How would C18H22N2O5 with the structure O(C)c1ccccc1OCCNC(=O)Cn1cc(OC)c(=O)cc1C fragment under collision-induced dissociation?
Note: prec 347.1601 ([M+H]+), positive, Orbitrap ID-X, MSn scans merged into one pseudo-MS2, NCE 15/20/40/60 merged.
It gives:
Product m/z	rel_int	Annotation
42.0338	5	C2H4N+
53.0385	18
65.0385	2	C5H5+
67.0541	13	C5H7+
94.0650	11	C6H8N+
122.0599	16	C7H8NO+
152.0704	100	C8H10NO2+
180.0654	77	C9H10NO3+
347.1589	4	C18H23N2O5+
